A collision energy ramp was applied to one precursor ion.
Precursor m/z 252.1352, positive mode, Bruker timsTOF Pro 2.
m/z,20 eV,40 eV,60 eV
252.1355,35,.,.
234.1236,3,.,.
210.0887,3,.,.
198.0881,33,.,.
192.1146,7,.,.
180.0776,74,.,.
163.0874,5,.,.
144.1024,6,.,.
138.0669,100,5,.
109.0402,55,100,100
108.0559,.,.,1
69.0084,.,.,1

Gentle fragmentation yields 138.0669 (C6H8N3O+) as the main ion, while stronger fragmentation makes 109.0402 (C5H5N2O+) the main ion.
How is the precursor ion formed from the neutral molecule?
[M+H]+
Annotate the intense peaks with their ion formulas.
198.0881 C8H12N3O3+; 180.0776 C8H10N3O2+; 138.0669 C6H8N3O+; 109.0402 C5H5N2O+
Formula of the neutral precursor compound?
C12H17N3O3
Compound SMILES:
Cc1cc(C(=O)N(CCC(=O)O)CC2CC2)n[nH]1
What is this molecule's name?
3-[N-(cyclopropylmethyl)-1-(5-methyl-1H-pyrazol-3-yl)formamido]propanoic acid
